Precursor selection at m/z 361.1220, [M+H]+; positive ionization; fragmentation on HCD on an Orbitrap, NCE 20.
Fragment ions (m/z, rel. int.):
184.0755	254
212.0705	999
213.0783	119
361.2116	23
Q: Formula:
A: C18H20N2O4S
Q: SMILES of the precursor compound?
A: COc1cc2c(cc1NS(=O)(=O)N1CCCCC1)oc1ccccc12
